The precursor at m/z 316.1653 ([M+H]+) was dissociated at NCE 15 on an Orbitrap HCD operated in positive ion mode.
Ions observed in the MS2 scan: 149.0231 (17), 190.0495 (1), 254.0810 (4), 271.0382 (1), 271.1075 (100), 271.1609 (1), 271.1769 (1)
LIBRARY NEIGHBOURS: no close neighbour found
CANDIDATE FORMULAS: C17H21N3O3 (-0.9 ppm), C13H25F3NO2P (+1.7 ppm), C9H23ClFN7O2 (-1.8 ppm), C12H21F4N3O2 (+3.3 ppm), C10H18FN9O2 (+4.0 ppm); 17 CHNOPSFCl formulas within 5 ppm
FORMULA: C17H21N3O3
GROUPS: amide; tertiary amine; benzene ring
SMILES: O=C(NCC(c1cccn1C)N(C)C)c1ccc2c(c1)OCO2
